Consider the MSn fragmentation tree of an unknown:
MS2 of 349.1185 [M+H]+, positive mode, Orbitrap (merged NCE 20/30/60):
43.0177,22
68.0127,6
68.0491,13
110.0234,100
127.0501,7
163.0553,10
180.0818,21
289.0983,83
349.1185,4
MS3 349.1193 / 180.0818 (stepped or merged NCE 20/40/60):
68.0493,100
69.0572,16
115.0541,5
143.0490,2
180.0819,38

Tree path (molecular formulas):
C17H18FN2O5+, minus C7H7NO4 gives C10H11FNO+
Question: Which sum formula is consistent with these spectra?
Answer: C17H17FN2O5
Question: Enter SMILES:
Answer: COC(=O)C1CC(Oc2ccccc2F)CN1C(=O)c1cc(C)on1
